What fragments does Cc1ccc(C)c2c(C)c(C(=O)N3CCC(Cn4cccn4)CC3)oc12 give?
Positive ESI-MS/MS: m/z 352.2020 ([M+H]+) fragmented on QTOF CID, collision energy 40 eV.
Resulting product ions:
91.055	2
131.087	7
187.076	100
192.114	6
Ion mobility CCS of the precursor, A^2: 185.7
